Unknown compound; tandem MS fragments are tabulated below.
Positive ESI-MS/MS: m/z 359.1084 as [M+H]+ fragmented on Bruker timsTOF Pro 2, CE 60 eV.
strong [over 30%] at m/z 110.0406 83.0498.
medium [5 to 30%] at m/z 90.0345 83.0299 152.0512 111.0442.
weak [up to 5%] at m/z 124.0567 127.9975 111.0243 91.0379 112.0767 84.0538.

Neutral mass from [M+H]+: 359.1084 - 1.0073 = 358.1011 Da.
Accurate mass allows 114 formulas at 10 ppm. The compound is C15H19FN2O5S (+3.5 ppm, 7 rings plus double bonds).
Given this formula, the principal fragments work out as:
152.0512 C8H7FNO+, loss of C7H13NO4S
124.0567 C7H7FN+, loss of C8H13NO5S
110.0406 C6H5FN+, loss of C9H15NO5S
83.0498 C5H7O+, loss of C10H13FN2O4S
These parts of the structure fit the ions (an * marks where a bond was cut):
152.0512 *c1ccc(F)c(NC(C)=O)c1
110.0406 *Nc1cc(*)ccc1F
83.0498 *CC1(*)CCOC1
We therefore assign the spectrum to c1(NC(C)=O)cc(S(=O)(=O)N2CCOCC23CCOC3)ccc1F, a compound of formula C15H19FN2O5S.
